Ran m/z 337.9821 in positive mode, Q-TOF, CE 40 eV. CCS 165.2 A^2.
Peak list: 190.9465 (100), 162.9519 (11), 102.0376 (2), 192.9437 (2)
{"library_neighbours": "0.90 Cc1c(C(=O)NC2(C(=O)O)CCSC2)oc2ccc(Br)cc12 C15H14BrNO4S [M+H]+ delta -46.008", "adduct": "[M+H]+", "formula": "C12H10Cl2FNO3S", "rdbe": "7", "smiles": "O=C(NC1(C(=O)O)CCSC1)c1cc(F)c(Cl)cc1Cl"}
